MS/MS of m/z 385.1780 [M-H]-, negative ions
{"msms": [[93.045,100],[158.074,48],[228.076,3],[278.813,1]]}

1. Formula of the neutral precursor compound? C22H22N6O
2. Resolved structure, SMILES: CCc1c(C(=O)Nc2cccc(-c3nccn3CC)c2)cnn1-c1ccccn1
3. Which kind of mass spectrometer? Bruker timsTOF Pro 2
4. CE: 40 eV
5. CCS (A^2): 227.2
